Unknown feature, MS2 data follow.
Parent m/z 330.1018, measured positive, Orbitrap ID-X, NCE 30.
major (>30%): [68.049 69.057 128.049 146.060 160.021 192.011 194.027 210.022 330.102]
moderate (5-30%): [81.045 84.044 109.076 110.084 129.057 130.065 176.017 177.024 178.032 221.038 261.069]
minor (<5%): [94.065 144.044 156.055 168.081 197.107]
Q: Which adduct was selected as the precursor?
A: [M+H]+
Q: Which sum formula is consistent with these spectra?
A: C15H15N5O2S
Q: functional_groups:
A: sulfonamide; benzene ring; pyridine; pyrrolidine
Q: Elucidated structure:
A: O=S(=O)(c1cccc2cccnc12)N1CCC(n2ccnn2)C1
